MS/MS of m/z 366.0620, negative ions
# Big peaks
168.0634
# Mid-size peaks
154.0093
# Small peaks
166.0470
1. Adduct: [M-H]-
2. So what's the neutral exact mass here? 367.0690
3. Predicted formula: C17H15F2NO4S
4. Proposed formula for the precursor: C17H14F2NO4S-
5. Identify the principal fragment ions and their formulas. 168.0634 C9H8F2N-
6. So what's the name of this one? 5-[(5,7-difluoro-1,2,3,4-tetrahydroquinolin-1-yl)sulfonyl]-2-methylbenzoic acid
7. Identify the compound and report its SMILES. C1CCc2c(F)cc(F)cc2N1S(=O)(=O)c1ccc(C)c(C(=O)O)c1
8. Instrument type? Bruker timsTOF Pro 2
9. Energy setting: 40 eV
10. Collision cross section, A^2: 178.0
